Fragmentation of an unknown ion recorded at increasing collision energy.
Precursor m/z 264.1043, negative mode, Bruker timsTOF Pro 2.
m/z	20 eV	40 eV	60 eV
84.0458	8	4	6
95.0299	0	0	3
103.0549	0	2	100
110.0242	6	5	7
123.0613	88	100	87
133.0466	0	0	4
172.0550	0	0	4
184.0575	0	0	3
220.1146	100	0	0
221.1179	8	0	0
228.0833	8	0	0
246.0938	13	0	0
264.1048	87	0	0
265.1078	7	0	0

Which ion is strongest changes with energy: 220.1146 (C13H15FNO-) at the low end, 103.0549 (C8H7-) at the high end.
ADDUCT: [M-H]-
FRAGMENTS: 246.0938 C14H13FNO2-; 220.1146 C13H15FNO-; 123.0613 C8H8F-; 103.0549 C8H7-
FORMULA: C14H16FNO3
SMILES: Cc1cc(F)ccc1CCNC(=O)C1CC1C(=O)O
